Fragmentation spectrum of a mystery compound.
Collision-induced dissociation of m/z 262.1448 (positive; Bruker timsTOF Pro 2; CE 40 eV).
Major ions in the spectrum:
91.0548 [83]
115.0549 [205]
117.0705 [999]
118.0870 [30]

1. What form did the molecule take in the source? [M+H]+
2. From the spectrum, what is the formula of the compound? C15H19NO3
3. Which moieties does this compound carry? ester, amide, methoxy, benzene ring
4. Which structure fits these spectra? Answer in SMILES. COC(=O)C(C)N(C)C(=O)C1CCc2ccccc21
5. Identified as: methyl 2-[1-(2,3-dihydro-1H-inden-1-yl)-N-methylformamido]propanoate
